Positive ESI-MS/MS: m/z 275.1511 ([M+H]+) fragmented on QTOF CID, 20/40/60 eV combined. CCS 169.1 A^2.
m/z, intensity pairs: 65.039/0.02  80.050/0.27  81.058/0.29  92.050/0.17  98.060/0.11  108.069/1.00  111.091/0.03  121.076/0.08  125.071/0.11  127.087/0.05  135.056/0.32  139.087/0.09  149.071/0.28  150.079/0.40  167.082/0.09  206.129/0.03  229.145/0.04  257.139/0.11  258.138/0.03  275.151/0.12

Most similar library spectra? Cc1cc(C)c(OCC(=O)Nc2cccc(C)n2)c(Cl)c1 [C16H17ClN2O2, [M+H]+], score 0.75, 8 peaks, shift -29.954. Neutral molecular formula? C14H18N4O2. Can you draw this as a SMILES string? Cc1cccc(NC(=O)COc2c(C)nn(C)c2C)n1.
